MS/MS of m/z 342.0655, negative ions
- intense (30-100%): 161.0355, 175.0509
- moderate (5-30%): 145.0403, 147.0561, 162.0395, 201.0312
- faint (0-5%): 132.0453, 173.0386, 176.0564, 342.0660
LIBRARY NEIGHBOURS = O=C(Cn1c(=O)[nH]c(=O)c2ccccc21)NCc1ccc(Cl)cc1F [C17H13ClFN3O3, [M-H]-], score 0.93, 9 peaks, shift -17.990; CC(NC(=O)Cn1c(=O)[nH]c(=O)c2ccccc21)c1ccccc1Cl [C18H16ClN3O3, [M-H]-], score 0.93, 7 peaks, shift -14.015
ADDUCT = [M-H]-
CANDIDATE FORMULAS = C17H14ClN3O3 (+1.2 ppm), C13H15FN3O5P (-1.6 ppm), C14H18Cl2F3NO (+3.0 ppm), C10H16F2N3O6P (-5.0 ppm); 92 CHNOPSFCl formulas within 10 ppm
FORMULA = C17H14ClN3O3
SMILES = c1cccc(CNC(=O)Cn2c(=O)[nH]c(=O)c3ccccc32)c1Cl
INSTRUMENT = Bruker timsTOF Pro 2
COLLISION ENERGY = 40 eV
CCS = 250.7
